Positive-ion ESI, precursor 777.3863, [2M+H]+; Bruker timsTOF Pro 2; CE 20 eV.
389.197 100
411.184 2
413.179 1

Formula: C23H24N4O2
Fragments: 389.197 C23H25N4O2+
